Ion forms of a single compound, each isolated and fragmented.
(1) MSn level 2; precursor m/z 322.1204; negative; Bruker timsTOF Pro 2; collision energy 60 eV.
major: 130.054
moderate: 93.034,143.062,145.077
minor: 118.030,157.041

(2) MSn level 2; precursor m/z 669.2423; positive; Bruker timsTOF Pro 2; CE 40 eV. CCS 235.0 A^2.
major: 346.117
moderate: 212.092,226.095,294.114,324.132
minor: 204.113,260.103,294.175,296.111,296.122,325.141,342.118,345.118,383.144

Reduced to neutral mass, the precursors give 323.1277 from 322.1204 as [M-H]-, 323.1265 from 669.2423 as [2M+Na]+.
- Anyone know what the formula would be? C18H17N3O3
- Fragment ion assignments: from the [M-H]- precursor, 145.077 C9H9N2-; 143.062 C9H7N2-; 130.054 C8H6N2-; 93.034 C6H5O-
- Enter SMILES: CNC(=O)Cn1ccc2ccc(NC(=O)c3ccccc3O)cc21
- Best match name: 2-hydroxy-N-{1-[(methylcarbamoyl)methyl]-1H-indol-6-yl}benzamide
